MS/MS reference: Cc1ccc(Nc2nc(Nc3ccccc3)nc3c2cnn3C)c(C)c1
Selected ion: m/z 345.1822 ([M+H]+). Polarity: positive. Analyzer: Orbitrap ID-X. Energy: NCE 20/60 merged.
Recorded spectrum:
79.0541	3	C6H7+
94.0398	2
105.0697	7	C8H9+
106.0650	3	C7H8N+
107.0728	2	C7H9N+
121.0507	3
122.0963	3	C8H12N+
130.0650	11
169.0760	3
194.0963	2
199.0977	3
212.1056	3
224.0930	5	C12H10N5+
227.1290	6
237.1008	2	C13H11N5+
252.1240	3	C14H14N5+
328.1555	3	C20H18N5+
345.1821	100	C20H21N6+
